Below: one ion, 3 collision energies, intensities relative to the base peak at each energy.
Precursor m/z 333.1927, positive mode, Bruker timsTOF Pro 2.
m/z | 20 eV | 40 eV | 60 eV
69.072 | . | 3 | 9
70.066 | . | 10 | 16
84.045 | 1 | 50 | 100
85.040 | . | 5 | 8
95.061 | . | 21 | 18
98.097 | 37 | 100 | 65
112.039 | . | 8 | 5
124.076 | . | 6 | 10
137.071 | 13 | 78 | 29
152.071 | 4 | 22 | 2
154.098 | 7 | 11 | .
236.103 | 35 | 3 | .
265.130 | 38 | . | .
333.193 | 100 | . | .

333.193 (C17H25N4O3+) rules the low-energy spectrum, and 84.045 (C4H6NO+) rules the high-energy one.
In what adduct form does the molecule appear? [M+H]+
Identify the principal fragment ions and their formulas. 265.130 C12H17N4O3+, 236.103 C11H14N3O3+, 154.098 C7H12N3O+, 152.071 C8H10NO2+, 137.071 C7H9N2O+, 98.097 C6H12N+, 95.061 C5H7N2+, 84.045 C4H6NO+
Composition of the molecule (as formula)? C17H24N4O3
Proposed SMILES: Cc1nc(C2(NC(=O)C3CC(=O)N(C4CCCC4)C3)CCC2)no1
